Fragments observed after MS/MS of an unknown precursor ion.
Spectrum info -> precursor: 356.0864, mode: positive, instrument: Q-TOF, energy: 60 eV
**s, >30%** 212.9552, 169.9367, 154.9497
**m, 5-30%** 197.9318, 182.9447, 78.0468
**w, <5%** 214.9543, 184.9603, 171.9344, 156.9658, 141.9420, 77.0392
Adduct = [M+H]+
Formula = C16H22BrNO3
Smiles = COc1cc(Br)ccc1C(=O)NCC(O)C1CCCCC1
